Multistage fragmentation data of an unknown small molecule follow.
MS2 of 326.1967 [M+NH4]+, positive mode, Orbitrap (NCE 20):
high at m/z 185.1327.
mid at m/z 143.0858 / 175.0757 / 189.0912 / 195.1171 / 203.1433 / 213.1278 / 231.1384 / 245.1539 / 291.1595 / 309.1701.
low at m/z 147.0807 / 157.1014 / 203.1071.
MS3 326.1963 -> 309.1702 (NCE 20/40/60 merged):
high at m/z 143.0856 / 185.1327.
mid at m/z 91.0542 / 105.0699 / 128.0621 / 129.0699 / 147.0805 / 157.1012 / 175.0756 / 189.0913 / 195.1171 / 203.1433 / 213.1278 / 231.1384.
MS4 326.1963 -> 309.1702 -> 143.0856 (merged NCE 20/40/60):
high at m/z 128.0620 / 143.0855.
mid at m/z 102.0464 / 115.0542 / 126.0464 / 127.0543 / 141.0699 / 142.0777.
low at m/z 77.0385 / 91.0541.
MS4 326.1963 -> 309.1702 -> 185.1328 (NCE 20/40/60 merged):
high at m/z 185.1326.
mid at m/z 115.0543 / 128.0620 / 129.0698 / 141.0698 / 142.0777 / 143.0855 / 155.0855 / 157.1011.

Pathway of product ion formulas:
C17H28NO5+ -(H3N)-> C17H25O5+ -(C6H14O5)-> C11H11+
C17H28NO5+ -(H3N)-> C17H25O5+ -(C3H8O5)-> C14H17+
1. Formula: C17H24O5
2. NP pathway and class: Terpenoids / Sesquiterpenoids
3. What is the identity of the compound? Inulicin
4. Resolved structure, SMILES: C=C1C(=O)OC2CC(C)=C(C(C)CCCOC(C)=O)C(O)C12
